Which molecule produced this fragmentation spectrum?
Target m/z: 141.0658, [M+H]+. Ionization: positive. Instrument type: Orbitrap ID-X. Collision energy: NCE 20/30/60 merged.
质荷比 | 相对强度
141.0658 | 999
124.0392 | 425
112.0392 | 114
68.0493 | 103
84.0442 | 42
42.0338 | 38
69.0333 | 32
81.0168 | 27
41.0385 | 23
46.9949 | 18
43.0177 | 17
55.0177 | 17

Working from [M+H]+: M = 141.0658 - 1.0073 = 140.0585 Da.
There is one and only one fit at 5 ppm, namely C6H8N2O2 (error -0.4 ppm, RDBE 4).
MS2 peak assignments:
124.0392 C6H6NO2+, loss of ammonia (H3N)
112.0392 C5H6NO2+, loss of CH3N
84.0442 C4H6NO+, loss of C2H3NO
68.0493 C4H6N+, loss of C2H3NO2
42.0338 C2H4N+, loss of C4H5NO2
For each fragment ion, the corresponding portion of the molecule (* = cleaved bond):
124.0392 *CCc1c(C*)o[nH]c1=O
Matched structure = gaboxadol, C6H8N2O2, O=c1[nH]oc2c1CCNC2
